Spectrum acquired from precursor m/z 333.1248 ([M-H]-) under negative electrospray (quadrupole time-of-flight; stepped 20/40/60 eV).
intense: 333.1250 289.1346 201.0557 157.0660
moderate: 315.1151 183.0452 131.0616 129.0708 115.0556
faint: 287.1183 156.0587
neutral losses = H2O (water) to 315.1151, CO2 (carbon dioxide) to 289.1346
formula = C20H18N2O3
smiles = N#CCc1ccc(NC(=O)CC2(C(=O)O)Cc3ccccc3C2)cc1
